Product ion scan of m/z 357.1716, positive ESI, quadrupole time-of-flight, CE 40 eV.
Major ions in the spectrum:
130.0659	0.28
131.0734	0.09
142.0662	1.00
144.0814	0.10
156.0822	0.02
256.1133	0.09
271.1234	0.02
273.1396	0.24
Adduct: [M+H]+
Formula: C22H20N4O
Fragments: 273.1396 C19H17N2+; 142.0662 C10H8N+; 130.0659 C9H8N+
Smiles: Cc1nnc(C2Cc3ccccc3CN2Cc2cccc3cccnc23)o1
